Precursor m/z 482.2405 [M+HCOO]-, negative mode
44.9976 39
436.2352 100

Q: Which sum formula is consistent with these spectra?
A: C24H31N5O3
Q: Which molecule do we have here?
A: ETHYL 4-[2-(3-PHENYLPIPERAZIN-1-YL)PYRIDINE-4-AMIDO]PIPERIDINE-1-CARBOXYLATE
Q: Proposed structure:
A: C1CN(C(=O)OCC)CCC1NC(=O)c1ccnc(N2CCNC(c3ccccc3)C2)c1
Q: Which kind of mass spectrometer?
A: Orbitrap ID-X
Q: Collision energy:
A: NCE 15%
